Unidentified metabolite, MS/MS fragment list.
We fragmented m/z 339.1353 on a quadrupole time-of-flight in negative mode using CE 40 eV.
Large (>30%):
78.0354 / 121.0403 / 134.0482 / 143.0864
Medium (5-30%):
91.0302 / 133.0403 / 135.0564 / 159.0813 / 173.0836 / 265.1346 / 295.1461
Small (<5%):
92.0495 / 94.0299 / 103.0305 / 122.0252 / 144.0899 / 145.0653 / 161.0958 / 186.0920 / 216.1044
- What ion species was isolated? [M-H]-
- Molecular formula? C19H20N2O4
- Suggested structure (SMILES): COc1ccc2c(c1)CCCC2CNC(=O)c1cccc(C(=O)O)n1
